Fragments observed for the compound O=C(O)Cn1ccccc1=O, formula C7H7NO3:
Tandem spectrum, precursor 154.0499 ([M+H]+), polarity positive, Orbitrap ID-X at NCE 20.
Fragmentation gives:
80.0492 0.29 C5H6N+
96.0442 0.06 C5H6NO+
108.0442 1.00 C6H6NO+
126.0548 0.24 C6H8NO2+
136.0392 0.81 C7H6NO2+
154.0499 0.35 C7H8NO3+
